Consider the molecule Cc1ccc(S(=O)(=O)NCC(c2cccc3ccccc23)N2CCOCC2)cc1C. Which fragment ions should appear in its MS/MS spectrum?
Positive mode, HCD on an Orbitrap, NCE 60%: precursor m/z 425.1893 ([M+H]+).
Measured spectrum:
Small (below 5%): 79.054, 168.081 [C12H10N+], 169.088
Medium (5-30%): 88.075 [C4H10NO+], 105.070 [C8H9+], 123.080, 133.076
Large (above 30% of base peak): 153.070 [C12H9+]
